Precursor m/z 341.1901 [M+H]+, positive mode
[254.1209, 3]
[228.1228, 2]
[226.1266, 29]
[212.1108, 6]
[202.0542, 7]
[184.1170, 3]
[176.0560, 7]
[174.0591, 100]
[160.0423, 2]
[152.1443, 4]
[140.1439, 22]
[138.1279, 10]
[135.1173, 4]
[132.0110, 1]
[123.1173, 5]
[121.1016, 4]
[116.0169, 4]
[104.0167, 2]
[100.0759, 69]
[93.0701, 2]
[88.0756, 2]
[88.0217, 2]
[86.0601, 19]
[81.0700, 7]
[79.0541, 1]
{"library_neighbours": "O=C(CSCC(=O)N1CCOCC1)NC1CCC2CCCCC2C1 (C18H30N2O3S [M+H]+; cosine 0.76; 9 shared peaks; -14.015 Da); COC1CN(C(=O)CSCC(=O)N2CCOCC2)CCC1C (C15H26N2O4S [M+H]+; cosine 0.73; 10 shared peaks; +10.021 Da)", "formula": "C17H28N2O3S", "diagnostic_ions": "100.0759 = methylene-morpholinium", "smiles": "O=C(CSCC(=O)N1CCCC2CCCCC21)N1CCOCC1", "instrument": "Bruker timsTOF Pro 2", "collision_energy": "40 eV", "ccs": "181.7"}
